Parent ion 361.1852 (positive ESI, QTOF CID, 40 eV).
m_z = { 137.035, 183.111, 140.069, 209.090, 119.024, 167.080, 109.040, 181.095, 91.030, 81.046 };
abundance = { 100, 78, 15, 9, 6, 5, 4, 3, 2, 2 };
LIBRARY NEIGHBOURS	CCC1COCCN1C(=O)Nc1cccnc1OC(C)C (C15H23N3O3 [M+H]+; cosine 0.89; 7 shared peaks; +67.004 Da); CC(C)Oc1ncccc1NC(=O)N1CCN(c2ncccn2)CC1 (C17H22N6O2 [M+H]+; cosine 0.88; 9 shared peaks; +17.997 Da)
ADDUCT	[M+H]+
FORMULA	C16H23F3N4O2
FRAGMENTS	209.090 C8H12F3N2O+; 183.111 C7H14F3N2+; 181.095 C7H12F3N2+; 167.080 C6H10F3N2+; 140.069 C5H9F3N+; 137.035 C6H5N2O2+; 119.024 C6H3N2O+
SMILES	CC(C)Oc1ncccc1NC(=O)N1CCN(C(C)C(F)(F)F)CC1
NAME	N-[2-(propan-2-yloxy)pyridin-3-yl]-4-(1,1,1-trifluoropropan-2-yl)piperazine-1-carboxamide
